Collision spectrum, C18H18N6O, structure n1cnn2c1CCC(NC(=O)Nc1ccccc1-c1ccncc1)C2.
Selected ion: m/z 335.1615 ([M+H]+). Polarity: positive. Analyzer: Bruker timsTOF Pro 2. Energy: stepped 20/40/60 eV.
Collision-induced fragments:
- 335.162 / 1000 C18H19N6O+
- 197.072 / 568 C12H9N2O+
- 165.078 / 250 C7H9N4O+
- 122.072 / 190 C6H8N3+
- 171.093 / 184 C11H11N2+
- 179.061 / 78 C12H7N2+
- 139.099 / 35 C6H11N4+
- 96.057 / 30 C4H6N3+
- 127.055 / 28
- 152.050 / 26 C11H6N+
